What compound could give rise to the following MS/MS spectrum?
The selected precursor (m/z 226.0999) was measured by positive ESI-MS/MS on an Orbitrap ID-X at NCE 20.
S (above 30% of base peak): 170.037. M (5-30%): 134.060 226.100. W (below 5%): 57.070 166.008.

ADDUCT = [M+H-H2O]+
FORMULA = C12H18ClNO2
NAME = Hoku-81
SMILES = CC(C)(C)NCC(O)c1ccc(O)cc1Cl
